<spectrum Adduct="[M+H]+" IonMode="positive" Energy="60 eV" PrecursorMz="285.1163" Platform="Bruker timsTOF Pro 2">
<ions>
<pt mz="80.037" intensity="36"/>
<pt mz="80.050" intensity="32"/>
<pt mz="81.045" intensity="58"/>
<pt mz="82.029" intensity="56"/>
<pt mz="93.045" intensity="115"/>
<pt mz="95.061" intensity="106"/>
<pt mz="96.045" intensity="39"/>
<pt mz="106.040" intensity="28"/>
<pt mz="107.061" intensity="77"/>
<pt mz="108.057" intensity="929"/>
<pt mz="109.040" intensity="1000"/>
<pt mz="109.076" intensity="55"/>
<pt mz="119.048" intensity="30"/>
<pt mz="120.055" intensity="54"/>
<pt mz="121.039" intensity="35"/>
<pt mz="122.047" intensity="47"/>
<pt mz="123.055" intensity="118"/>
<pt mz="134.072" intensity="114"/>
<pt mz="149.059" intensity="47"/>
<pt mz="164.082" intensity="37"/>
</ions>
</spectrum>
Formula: C12H14F2N4O2
Smiles: Cc1nc(-c2cnn(C)c2)oc1C(=O)NCC(C)(F)F
